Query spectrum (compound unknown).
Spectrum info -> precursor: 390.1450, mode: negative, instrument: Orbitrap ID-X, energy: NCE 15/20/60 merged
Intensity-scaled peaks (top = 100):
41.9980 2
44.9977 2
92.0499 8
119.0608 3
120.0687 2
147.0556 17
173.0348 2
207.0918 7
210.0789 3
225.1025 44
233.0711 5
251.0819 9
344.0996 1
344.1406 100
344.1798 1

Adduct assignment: [M+HCOO]-
What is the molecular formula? C21H19N3O2
Functional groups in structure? amide, urea, benzene ring
SMILES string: Cc1cc(NC(=O)Nc2ccccc2)ccc1NC(=O)c1ccccc1
